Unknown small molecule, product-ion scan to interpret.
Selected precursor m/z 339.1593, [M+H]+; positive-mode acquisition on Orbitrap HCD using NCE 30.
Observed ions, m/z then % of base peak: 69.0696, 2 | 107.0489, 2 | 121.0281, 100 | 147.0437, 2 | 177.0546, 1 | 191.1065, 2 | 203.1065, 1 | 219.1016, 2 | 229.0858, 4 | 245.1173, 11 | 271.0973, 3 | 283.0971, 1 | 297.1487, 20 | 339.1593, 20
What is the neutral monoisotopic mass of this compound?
338.1518
Determine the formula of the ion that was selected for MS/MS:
C21H23O4+
Determine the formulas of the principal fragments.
297.1487 C19H21O3+, 245.1173 C15H17O3+, 229.0858 C14H13O3+, 121.0281 C7H5O2+
Write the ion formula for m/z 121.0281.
C7H5O2+
Going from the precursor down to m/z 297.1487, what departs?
C2H2O
What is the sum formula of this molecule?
C21H22O4
Number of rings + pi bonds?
11
Compound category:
Phenylpropanoids and polyketides / Linear 1,3-diarylpropanoids
Predicted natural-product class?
Shikimates and Phenylpropanoids / Flavonoids / Chalcones
Moieties:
ketone, phenol, methoxy, benzene ring
Assigned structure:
C=C(C)C(C)c1cc(C=CC(=O)c2ccc(O)cc2)c(OC)cc1O
Compound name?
Licochalcone E
